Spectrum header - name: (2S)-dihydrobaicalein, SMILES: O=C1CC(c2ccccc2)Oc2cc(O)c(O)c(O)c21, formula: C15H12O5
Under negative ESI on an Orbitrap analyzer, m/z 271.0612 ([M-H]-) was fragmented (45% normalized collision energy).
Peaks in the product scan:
weak at m/z 65.003, 171.081 [C12H11O-], 209.060 [C14H9O2-].
medium at m/z 95.013 [C5H3O2-], 111.008 [C5H3O3-], 123.008 [C6H3O3-], 136.016 [C7H4O3-], 136.987 [C6HO4-], 157.065, 166.998 [C7H3O5-], 173.060, 185.060 [C12H9O2-], 201.055 [C12H9O3-], 225.055 [C14H9O3-], 253.050 [C15H9O4-], 271.060 [C15H11O5-].
strong at m/z 124.016 [C6H4O3-], 139.003 [C6H3O4-], 152.011 [C7H4O4-], 243.065 [C14H11O4-].
